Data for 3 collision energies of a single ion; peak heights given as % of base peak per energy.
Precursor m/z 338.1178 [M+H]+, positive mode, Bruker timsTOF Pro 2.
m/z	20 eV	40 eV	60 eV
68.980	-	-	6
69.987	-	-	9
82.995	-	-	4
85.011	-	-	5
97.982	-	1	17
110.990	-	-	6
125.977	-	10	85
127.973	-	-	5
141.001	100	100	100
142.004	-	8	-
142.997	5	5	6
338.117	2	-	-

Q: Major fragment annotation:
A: 141.001 C6H5O2S+
Q: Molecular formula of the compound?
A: C15H19N3O4S
Q: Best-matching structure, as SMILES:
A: C1OCCN(C(=O)c2sccc2OC)C1c1nnc(C(C)C)o1
